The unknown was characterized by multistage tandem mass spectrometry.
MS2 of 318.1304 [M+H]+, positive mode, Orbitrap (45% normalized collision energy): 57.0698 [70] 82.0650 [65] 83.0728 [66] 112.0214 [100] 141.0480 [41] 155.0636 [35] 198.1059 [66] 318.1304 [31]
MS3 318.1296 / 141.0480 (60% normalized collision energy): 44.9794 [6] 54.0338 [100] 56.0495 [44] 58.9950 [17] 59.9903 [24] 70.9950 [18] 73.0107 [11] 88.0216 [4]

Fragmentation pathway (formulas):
C13H24N3O2S2+, minus C7H15NO2S gives C6H9N2S+
Elemental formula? C13H23N3O2S2. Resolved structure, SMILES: CCCCS(=O)(=O)N1CCC(c2nnc(CC)s2)CC1.
